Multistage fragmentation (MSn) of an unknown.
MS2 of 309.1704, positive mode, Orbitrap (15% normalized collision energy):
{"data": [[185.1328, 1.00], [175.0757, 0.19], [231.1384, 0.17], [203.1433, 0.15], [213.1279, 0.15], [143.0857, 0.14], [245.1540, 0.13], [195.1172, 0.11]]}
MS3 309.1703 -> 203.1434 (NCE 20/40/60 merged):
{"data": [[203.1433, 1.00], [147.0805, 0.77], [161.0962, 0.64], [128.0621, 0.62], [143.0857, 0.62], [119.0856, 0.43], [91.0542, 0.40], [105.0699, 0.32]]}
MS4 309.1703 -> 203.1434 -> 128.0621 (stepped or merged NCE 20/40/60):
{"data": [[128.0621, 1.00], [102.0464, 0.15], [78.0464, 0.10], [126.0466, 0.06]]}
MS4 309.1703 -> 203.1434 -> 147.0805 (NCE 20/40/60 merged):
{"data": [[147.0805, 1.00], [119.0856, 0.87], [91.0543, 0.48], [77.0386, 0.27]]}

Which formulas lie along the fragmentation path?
C17H25O5+ -(C3H6O4)-> C14H19O+ -(C4H11O)-> C10H8+
C17H25O5+ -(C3H6O4)-> C14H19O+ -(C4H8)-> C10H11O+
Q: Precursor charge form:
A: [M+H]+
Q: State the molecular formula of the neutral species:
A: C17H24O5
Q: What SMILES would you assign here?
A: CC(=O)OCCCC(C)C1=C(C)CC2OC(=O)C(=C)C2C1O
Q: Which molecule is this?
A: Inulicin
